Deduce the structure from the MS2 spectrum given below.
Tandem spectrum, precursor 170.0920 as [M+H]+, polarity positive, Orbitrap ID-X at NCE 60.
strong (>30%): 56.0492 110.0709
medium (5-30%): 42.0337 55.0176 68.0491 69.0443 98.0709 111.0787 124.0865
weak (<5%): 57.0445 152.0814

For [M+H]+ the neutral molecule weighs 170.0920 - 1.0073 = 169.0847.
A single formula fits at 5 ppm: C7H11N3O2 (-2.4 ppm; RDBE 4).
Assigned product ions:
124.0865 C6H10N3+, loss of formic acid (or H2O + CO) (CH2O2)
111.0787 C5H9N3+, loss of C2H3O2
110.0709 C5H8N3+, loss of acetic acid (C2H4O2)
98.0709 C4H8N3+, loss of C3H4O2
55.0176 C3H3O+, loss of C4H9N3O
Verdict: Cc1nnc(CCC(=O)O)n1C (formula C7H11N3O2).
